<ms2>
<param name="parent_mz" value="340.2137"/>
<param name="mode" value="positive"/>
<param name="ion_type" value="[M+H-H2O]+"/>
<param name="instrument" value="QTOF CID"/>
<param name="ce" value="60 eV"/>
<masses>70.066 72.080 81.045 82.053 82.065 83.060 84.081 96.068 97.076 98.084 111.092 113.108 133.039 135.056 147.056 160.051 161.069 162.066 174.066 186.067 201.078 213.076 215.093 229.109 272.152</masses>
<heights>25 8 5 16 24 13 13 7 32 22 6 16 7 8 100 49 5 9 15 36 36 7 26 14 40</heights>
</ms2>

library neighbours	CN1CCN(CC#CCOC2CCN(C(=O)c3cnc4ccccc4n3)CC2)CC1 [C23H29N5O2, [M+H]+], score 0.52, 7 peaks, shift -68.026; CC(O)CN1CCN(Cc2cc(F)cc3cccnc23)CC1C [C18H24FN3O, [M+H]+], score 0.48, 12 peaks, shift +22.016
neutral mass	357.2165
formula	C19H27N5O2
smiles	C1CCC(n2c(=O)[nH]c3cc(C(=O)N4CCN(C)CC4CN)ccc32)C1
